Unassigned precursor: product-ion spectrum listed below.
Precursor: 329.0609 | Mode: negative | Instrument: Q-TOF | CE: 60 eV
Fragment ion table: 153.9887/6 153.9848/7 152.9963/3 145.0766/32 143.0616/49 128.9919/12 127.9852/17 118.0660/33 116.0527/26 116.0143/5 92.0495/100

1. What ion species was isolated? [M-H]-
2. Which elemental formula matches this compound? C16H14N2O4S
3. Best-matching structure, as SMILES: NS(=O)(=O)c1ccc(CNC(=O)c2cc3ccccc3o2)cc1
